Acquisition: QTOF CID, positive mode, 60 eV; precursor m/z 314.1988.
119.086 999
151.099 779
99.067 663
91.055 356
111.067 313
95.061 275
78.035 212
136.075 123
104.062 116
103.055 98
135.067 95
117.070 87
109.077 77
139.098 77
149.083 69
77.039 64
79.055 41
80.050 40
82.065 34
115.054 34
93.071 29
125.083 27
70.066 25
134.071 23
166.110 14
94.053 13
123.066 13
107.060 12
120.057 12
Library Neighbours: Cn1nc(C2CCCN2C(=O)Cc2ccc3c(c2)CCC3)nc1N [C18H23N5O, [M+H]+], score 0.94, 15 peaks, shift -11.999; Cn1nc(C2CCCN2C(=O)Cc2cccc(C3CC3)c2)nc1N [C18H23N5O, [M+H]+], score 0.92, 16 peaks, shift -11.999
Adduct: [M+H]+
Formula: C17H23N5O
Smiles: Cc1ccc(CC(=O)N2CCCC2c2nc(N)n(C)n2)cc1C
